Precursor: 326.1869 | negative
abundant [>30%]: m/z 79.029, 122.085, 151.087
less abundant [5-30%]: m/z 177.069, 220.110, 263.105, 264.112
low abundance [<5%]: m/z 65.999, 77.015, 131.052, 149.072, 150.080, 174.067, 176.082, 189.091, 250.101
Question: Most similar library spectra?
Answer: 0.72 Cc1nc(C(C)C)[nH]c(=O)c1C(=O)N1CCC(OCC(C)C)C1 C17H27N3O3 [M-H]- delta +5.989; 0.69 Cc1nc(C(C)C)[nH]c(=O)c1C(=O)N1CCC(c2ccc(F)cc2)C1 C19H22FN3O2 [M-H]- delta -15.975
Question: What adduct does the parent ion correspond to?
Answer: [M-H]-
Question: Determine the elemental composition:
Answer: C19H25N3O2
Question: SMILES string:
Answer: CCN(Cc1cccc(C)c1)C(=O)c1c(C)nc(C(C)C)[nH]c1=O
Question: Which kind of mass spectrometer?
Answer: Bruker timsTOF Pro 2
Question: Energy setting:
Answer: 60 eV
Question: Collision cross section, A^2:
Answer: 262.4
